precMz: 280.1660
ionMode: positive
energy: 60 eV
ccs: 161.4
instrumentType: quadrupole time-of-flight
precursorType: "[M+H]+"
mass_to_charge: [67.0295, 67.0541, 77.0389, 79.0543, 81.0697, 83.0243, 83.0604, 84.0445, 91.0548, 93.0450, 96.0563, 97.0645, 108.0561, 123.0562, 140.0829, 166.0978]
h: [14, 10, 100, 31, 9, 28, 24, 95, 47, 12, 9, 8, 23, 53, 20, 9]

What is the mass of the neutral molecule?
279.1583
Identify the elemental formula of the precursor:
C14H22N3O3+
Peak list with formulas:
123.0562 C6H7N2O+, 84.0445 C4H6NO+, 77.0389 C6H5+
Formula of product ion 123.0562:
C6H7N2O+
Determine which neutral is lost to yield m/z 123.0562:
C8H15NO2
Formula:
C14H21N3O3
Degrees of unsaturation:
6
Which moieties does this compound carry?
alcohol; methoxy; pyrimidine
Output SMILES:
COc1cc(C)nc(NC2CC(O)C23CCOCC3)n1
